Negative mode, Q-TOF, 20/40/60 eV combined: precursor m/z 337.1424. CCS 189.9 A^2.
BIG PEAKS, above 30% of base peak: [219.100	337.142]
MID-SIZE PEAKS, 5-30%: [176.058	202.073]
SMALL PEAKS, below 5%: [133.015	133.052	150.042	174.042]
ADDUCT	[M-H]-
FORMULA	C17H18N6O2
SMILES	O=C(Cc1ccccc1)N1CCN(c2nc(=O)c3cn[nH]c3[nH]2)CC1
